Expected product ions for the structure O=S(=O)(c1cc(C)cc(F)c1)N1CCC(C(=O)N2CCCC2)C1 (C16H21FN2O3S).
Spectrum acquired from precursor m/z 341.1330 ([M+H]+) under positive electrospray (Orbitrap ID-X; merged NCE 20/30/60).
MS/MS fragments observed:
72.081|1.000(C4H10N+) 341.132|0.585(C16H22FN2O3S+) 109.045|0.435(C7H6F+) 127.055|0.384 242.065|0.348(C11H13FNO2S+) 137.051|0.214
126.091|0.180(C7H12NO+) 173.007|0.123(C7H6FO2S+)
